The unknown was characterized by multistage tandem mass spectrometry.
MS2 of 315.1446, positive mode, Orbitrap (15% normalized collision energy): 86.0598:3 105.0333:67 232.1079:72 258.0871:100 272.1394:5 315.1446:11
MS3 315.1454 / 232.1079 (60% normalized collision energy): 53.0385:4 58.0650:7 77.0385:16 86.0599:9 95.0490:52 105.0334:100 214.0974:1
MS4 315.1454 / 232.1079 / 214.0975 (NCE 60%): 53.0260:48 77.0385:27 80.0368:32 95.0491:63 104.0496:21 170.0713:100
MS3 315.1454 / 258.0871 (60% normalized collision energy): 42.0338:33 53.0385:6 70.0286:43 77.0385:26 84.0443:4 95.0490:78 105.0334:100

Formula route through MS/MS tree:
C16H19N4O3+, minus C4H5NO gives C12H14N3O2+, minus H2O gives C12H12N3O+
C16H19N4O3+, minus C3H7N gives C13H12N3O3+
Adduct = [M+H]+
Formula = C16H18N4O3
Smiles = O=C(NC1CC1)N1CCOC(c2noc(-c3ccccc3)n2)C1
